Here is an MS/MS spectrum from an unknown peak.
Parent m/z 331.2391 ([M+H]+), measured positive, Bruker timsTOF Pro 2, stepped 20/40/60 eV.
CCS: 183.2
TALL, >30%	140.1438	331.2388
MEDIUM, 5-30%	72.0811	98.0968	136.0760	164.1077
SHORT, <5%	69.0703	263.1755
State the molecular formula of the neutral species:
C20H30N2O2
What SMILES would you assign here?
C1Cc2cc(OC)ccc2N(C(=O)CN(C(C)C)C2CCCC2)C1
